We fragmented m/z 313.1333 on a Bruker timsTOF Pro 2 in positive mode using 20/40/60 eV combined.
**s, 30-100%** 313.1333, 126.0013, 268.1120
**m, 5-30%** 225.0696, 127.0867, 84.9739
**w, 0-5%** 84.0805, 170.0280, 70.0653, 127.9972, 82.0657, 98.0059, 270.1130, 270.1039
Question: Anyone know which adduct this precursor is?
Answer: [M+H]+
Question: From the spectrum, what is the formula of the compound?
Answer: C13H20N4O3S
Question: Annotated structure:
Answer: Cc1nscc1C(=O)N1CCOC(CN(C)CC(N)=O)C1
